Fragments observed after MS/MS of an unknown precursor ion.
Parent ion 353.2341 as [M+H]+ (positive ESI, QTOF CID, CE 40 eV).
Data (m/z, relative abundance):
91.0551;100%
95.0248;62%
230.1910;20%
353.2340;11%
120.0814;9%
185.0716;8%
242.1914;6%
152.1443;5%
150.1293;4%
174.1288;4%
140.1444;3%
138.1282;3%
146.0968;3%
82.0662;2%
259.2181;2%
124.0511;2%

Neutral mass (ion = [M+H]+): 353.2341 - 1.0073 = 352.2268 Da.
A 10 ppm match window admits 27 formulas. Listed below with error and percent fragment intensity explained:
C21H28N4O +1.5 ppm, 100%
C18H29FN4O2 -1.8 ppm, 97%
C19H33N2O2P -3.2 ppm, 96%
C18H32N4OS -8.1 ppm, 97%
Best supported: C21H28N4O, mass error +1.5 ppm, RDBE 10.
Assign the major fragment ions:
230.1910 C16H24N+, loss of C5H5N3O
185.0716 C11H9N2O+, loss of C10H20N2
120.0814 C8H10N+, loss of C13H19N3O
95.0248 C4H3N2O+, loss of C17H26N2
91.0551 C7H7+, loss of C14H22N4O; benzyl/tropylium
Spectrum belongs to 1-benzyl-4-[3,3-dimethyl-1-(1H-pyrazole-4-carbonyl)azetidin-2-yl]piperidine (C21H28N4O); structure given as CC1(C)CN(C(=O)c2cn[nH]c2)C1C1CCN(Cc2ccccc2)CC1.
